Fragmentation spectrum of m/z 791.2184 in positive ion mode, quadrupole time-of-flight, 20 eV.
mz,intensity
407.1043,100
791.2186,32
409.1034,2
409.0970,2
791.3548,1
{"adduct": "[2M+Na]+", "formula": "C20H20N2O4S", "precursor_ion": "C40H40N4NaO8S2+"}
